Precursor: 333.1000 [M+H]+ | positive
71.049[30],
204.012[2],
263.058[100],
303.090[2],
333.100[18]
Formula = C17H17ClN2O3
Groups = amide, benzene ring, pyridine, aryl chloride
Name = N-(5-chloro-2-methylphenyl)-2-(oxolan-3-yloxy)pyridine-4-carboxamide
Smiles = c1(NC(=O)c2ccnc(OC3CCOC3)c2)cc(Cl)ccc1C
Instrument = Orbitrap ID-X
Collision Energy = NCE 20
